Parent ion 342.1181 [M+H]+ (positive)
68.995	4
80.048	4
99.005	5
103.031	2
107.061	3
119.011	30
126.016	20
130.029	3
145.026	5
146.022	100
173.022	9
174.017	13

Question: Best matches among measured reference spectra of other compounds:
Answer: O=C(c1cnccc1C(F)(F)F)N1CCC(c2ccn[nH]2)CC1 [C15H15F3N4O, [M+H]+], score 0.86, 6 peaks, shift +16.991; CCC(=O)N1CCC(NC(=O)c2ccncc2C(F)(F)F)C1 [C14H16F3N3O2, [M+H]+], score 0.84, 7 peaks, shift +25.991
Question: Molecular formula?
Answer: C14H14F3N5O2
Question: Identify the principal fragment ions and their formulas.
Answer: 174.017 C7H3F3NO+; 146.022 C6H3F3N+; 80.048 C5H6N+; 68.995 CF3+
Question: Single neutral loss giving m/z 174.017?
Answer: C7H12N4O
Question: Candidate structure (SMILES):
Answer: COC1CN(C(=O)c2ccncc2C(F)(F)F)CC1c1c[nH]nn1
Question: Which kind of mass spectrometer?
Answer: Bruker timsTOF Pro 2
Question: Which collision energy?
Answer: 60 eV
Question: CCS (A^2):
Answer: 170.2
